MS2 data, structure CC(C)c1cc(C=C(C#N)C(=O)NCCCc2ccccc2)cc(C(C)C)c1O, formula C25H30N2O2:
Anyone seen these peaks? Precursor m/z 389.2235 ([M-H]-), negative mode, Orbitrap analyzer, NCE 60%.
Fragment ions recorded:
- High (>30%): 228.1386 [C15H18NO-] 65.9980
- Mid (5-30%): 177.1280 [C12H17O-] 373.1913 [C24H25N2O2-] 212.1073 [C14H14NO-] 213.1152 [C14H15NO-]
- Low (<5%): 389.2221 [C25H29N2O2-]
